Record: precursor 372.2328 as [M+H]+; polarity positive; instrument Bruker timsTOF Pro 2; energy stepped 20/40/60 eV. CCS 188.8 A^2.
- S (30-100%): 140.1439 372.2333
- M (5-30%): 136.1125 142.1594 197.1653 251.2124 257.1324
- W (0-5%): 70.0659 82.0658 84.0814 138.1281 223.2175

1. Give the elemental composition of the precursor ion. C18H34N3O3S+
2. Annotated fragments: 257.1324 C12H21N2O2S+; 251.2124 C15H27N2O+; 140.1439 C9H18N+
3. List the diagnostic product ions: 84.0814 = tetrahydropyridinium (piperidine type)
4. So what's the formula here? C18H33N3O3S
5. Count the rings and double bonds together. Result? 4
6. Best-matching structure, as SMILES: CC(C)(C)CN1CCCC(N2CCC(N3CCCS3(=O)=O)CC2)C1=O
